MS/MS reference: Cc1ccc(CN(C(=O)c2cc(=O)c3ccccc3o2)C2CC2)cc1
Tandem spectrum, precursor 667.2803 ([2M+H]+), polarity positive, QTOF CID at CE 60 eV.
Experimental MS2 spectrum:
strong (>30%): 105.0708 146.0975 334.1460
medium (5-30%): 77.0398 143.0861 159.0466 160.1098 201.0533 251.1084 277.1240 289.1276
weak (<5%): 79.0549 140.0833 147.0450 202.0795
CCS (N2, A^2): 248.4
